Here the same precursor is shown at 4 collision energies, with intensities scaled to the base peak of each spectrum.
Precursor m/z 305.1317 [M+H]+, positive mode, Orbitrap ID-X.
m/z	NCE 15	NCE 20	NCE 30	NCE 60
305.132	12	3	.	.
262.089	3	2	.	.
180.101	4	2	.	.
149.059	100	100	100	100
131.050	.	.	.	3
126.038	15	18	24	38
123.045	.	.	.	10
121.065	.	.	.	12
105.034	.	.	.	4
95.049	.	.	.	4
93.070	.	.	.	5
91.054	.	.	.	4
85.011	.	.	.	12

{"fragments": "149.059 C9H9O2+, 126.038 C6H8NS+, 121.065 C8H9O+", "formula": "C16H20N2O2S", "smiles": "Cc1nc(C)c(CN(C)Cc2ccc3c(c2)OCCO3)s1"}
